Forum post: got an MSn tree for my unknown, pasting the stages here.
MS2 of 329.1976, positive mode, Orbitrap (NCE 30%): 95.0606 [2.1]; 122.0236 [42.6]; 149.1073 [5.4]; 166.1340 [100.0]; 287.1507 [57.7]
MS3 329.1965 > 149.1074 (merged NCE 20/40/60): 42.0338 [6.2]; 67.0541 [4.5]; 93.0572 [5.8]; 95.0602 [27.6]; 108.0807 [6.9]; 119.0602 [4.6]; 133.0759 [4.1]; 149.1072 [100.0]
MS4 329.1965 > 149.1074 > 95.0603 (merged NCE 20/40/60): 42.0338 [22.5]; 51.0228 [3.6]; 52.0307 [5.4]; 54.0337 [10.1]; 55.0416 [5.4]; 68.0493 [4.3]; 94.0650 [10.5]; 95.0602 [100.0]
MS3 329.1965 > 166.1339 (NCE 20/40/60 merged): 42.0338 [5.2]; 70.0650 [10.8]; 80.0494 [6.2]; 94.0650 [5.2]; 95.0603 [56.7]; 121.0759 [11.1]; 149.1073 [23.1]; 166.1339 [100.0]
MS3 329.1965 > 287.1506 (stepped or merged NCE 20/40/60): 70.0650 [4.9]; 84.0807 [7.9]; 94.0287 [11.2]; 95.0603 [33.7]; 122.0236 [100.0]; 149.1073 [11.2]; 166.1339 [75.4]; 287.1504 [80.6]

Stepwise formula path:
C18H25N4O2+ -(C9H12N2O2)-> C9H13N2+ -(C4H6)-> C5H7N2+
C18H25N4O2+ -(C9H9NO2)-> C9H16N3+
C18H25N4O2+ -(C3H6)-> C15H19N4O2+
adduct	[M+H]+
formula	C18H24N4O2
smiles	C1C(c2cnn(C)c2)CCCN1C(=O)c1ccc(OC(C)C)nc1
